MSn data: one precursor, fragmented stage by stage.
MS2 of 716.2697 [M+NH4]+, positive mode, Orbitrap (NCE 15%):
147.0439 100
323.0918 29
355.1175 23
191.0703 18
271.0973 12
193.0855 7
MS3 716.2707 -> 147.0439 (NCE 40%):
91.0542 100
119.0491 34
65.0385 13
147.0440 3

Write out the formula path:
C39H42NO12+ -(C30H35NO10)-> C9H7O2+
- What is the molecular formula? C39H38O12
- Any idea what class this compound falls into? Lignans, neolignans and related compounds
- Report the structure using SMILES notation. COc1cc(C(O)C(COC(=O)C=Cc2ccc(O)cc2)Oc2c(OC)cc(C=CCOC(=O)C=Cc3ccc(O)cc3)cc2OC)ccc1O
- Common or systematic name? Dadahol A
- Reported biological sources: Artocarpus lacucha, Artocarpus dadah
